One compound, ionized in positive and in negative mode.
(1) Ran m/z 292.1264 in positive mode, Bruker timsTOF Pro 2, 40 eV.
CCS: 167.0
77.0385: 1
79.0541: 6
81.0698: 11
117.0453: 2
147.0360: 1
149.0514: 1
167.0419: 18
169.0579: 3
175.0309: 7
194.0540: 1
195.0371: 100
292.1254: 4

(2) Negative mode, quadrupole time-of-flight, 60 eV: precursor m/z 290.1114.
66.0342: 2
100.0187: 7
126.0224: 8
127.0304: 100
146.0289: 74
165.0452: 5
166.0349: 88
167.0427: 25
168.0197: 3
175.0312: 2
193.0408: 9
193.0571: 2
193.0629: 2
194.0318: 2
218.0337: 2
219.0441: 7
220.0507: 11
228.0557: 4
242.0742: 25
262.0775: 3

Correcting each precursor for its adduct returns 291.1191 from 292.1264 as [M+H]+; 291.1187 from 290.1114 as [M-H]-.
1. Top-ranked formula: C15H15F2N3O
2. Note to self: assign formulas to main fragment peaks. from the [M+H]+ precursor, 195.0371 C9H5F2N2O+, 175.0309 C9H4FN2O+, 167.0419 C8H5F2N2+, 81.0698 C6H9+, 79.0541 C6H7+
3. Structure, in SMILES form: O=C(c1ccc2[nH]c(C(F)F)nc2c1)N1CC2CCC2C1
4. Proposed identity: 5-[(1R,5S)-3-azabicyclo[3.2.0]heptane-3-carbonyl]-2-(difluoromethyl)-1H-1,3-benzodiazole
